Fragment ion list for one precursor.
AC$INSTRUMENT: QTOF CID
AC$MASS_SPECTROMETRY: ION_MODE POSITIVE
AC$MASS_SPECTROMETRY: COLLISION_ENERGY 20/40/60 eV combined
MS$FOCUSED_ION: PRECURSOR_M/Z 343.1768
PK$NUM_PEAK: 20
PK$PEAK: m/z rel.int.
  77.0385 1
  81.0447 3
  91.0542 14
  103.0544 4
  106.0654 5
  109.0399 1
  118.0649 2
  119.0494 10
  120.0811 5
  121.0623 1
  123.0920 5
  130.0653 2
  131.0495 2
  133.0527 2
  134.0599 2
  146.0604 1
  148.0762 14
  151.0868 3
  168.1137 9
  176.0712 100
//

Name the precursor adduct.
[M+H]+
Composition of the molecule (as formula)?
C18H22N4O3
Putative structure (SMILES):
CC(NC(=O)Cc1ccn(C(C)C)n1)c1ccc2c(c1)NC(=O)CO2
Identify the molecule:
N-[1-(3-oxo-3,4-dihydro-2H-1,4-benzoxazin-6-yl)ethyl]-2-[1-(propan-2-yl)-1H-pyrazol-3-yl]acetamide
